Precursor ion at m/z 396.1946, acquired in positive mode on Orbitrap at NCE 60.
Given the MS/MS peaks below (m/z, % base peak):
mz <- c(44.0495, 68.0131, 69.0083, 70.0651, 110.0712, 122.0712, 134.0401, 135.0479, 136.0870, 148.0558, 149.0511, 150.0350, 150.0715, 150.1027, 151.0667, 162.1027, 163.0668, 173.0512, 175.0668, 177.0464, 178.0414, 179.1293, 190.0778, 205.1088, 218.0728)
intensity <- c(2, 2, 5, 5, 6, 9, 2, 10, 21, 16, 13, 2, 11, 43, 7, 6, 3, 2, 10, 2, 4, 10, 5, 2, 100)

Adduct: [M+H]+
Neutral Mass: 395.1870
Fragments: 218.0728 C11H9FN3O+; 179.1293 C9H15N4+; 175.0668 C10H8FN2+; 162.1027 C9H12N3+; 150.1027 C8H12N3+; 136.0870 C7H10N3+; 122.0712 C6H8N3+; 110.0712 C5H8N3+
Formula: C20H22FN7O
Groups: aniline nitrogen, urea, benzene ring, piperidine, pyrazole, pyrimidine, aryl fluoride
Smiles: Cc1cc(NC(=O)N2CCCC(c3ccnc(N)n3)C2)nn1-c1cccc(F)c1
